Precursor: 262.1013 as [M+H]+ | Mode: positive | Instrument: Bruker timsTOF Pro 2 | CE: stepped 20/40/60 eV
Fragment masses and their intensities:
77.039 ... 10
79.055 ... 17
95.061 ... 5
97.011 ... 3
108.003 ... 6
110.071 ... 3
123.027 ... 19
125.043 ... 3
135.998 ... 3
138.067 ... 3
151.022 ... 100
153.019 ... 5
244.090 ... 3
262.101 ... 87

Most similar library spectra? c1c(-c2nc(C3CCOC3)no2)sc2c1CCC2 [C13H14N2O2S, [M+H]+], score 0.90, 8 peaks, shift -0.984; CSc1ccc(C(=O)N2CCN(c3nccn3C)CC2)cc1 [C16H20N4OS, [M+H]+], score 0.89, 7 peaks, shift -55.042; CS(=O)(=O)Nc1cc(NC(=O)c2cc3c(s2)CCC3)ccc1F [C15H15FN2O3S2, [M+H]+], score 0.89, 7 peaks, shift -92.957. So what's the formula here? C13H15N3OS. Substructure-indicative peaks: 77.039 = phenyl. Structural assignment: CSc1ccc(C(=O)Nc2c(C)n[nH]c2C)cc1.
